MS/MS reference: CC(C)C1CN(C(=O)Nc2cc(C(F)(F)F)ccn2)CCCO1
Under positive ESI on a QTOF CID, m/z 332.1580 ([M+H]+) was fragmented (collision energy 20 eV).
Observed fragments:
S (>30%):
144.1391 [C8H18NO+] 189.0276 [C7H4F3N2O+] 332.1588 [C15H21F3N3O2+]
M (5-30%):
170.1181 [C9H16NO2+]
